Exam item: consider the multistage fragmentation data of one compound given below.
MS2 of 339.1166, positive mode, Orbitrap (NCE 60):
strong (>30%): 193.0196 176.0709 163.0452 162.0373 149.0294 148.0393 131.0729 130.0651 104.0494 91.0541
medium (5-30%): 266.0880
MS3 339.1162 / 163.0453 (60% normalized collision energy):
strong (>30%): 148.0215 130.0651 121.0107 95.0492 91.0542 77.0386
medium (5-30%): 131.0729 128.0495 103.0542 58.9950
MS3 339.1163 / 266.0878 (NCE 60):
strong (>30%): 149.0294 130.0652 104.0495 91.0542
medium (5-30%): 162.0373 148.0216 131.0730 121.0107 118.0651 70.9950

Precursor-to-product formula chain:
C19H19N2O2S+, minus C3H5O2 gives C16H14N2S+
{"adduct": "[M+H]+", "formula": "C19H18N2O2S", "class": "Organic nitrogen compounds > Organonitrogen compounds > Amines", "smiles": "CCOC(=O)c1ccc(N(C)c2csc(-c3ccccc3)n2)cc1", "name": "Neuropathiazol"}
